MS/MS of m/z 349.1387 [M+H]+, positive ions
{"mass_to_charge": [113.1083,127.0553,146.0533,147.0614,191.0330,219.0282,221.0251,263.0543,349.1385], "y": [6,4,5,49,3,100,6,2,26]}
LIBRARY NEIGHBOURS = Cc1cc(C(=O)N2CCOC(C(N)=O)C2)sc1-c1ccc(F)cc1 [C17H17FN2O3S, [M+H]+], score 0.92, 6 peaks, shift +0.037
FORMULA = C18H21FN2O2S
FRAGMENTS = 219.0282 C12H8FOS+, 113.1083 C6H13N2+
SMILES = Cc1cc(C(=O)N2CCN(CCO)CC2)sc1-c1ccc(F)cc1
INSTRUMENT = Bruker timsTOF Pro 2
COLLISION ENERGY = 20/40/60 eV combined
CCS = 193.6
